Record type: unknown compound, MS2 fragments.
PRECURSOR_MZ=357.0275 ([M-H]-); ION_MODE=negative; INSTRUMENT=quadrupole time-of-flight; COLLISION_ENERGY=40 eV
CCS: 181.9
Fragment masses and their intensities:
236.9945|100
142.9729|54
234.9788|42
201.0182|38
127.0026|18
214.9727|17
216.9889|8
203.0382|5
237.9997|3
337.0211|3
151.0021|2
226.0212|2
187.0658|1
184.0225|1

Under [M-H]-, neutral M equals 357.0275 + 1.0073 = 358.0348 Da.
Of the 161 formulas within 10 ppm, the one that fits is C18H12ClFN2OS (+1.4 ppm, RDBE 13).
What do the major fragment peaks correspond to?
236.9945 C12H7ClFS-, loss of C6H4N2O
234.9788 C12H5ClFS-, loss of C6H6N2O
201.0182 C12H6FS-, loss of C6H5ClN2O
142.9729 C6H4ClS-, loss of C12H7FN2O
127.0026 C6H4FS-, loss of C12H7ClN2O
These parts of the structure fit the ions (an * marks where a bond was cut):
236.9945 *c1c(F)cccc1Sc1ccc(Cl)cc1
234.9788 *c1c(F)cccc1Sc1ccc(Cl)cc1
201.0182 *c1ccc(Sc2cccc(F)c2*)cc1
142.9729 *Sc1ccc(Cl)cc1
The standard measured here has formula C18H12ClFN2OS and structure O=C(Nc1ccncc1)c1c(F)cccc1Sc1ccc(Cl)cc1.
